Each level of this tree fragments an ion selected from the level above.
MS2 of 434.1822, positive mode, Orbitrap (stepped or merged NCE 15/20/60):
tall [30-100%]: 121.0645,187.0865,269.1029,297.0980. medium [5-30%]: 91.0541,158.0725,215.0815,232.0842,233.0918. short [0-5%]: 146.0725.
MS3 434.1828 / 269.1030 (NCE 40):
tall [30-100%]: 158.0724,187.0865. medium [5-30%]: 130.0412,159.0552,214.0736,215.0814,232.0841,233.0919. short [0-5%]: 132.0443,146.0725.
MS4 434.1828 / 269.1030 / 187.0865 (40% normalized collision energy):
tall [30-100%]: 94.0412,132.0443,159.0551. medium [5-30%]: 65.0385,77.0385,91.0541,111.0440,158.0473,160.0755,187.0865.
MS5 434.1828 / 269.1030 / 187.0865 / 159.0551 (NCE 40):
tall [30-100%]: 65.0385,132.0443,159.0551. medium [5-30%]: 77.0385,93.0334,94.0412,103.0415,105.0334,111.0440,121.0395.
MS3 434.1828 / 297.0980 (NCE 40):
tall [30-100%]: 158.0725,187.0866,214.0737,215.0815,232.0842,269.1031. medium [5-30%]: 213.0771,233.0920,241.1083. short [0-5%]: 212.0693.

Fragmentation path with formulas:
C23H24N5O4+, minus C9H11NO2 gives C14H13N4O2+
C23H24N5O4+, minus C8H11NO gives C15H13N4O3+
Q: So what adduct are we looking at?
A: [M+H]+
Q: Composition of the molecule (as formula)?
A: C23H23N5O4
Q: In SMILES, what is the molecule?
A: CCOc1ccc(-c2cc3c(=O)n(CC(=O)NCc4cccc(OC)c4)ncn3n2)cc1
